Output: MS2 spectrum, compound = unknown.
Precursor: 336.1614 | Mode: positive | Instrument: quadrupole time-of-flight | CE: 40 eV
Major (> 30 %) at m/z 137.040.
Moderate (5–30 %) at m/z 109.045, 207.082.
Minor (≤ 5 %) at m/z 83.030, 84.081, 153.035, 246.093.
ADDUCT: [M+H]+
NEUTRAL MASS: 335.1533
PRECURSOR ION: C18H23FNO4+
FRAGMENTS: 207.082 C12H12FO2+; 137.040 C8H6FO+; 109.045 C7H6F+
DIAGNOSTIC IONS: 109.045 = fluorobenzyl
FORMULA: C18H22FNO4
RDBE: 8
GROUPS: carboxylic acid, amide, benzene ring, piperidine, aryl fluoride
SMILES: O=C(O)C1CCCN(C(=O)c2ccc(F)c(COCC3CC3)c2)C1
